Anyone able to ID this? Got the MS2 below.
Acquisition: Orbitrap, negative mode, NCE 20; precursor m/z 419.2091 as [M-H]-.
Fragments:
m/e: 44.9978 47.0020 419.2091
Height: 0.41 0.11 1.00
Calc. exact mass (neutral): 420.2161. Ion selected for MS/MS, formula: C24H27N4O3-. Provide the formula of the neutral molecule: C24H28N4O3. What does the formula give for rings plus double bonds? 13. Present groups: amide; methoxy; benzene ring; piperidine; imidazole. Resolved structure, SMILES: c12ccccc1nc(NC(=O)C1(C)CCCN(C(=O)c3ccccc3)C1)n2CCOC.
